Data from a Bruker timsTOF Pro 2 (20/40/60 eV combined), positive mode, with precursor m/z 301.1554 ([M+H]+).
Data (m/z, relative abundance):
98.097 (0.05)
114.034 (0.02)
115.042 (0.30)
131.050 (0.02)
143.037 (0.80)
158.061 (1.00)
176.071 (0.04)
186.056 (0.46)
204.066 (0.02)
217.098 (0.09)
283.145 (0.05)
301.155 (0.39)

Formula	C17H20N2O3
Smiles	n1c(C(=O)N(C)CC2CC(O)C2)cc2ccccc2c1OC
Name	N-[(3-hydroxycyclobutyl)methyl]-1-methoxy-N-methylisoquinoline-3-carboxamide
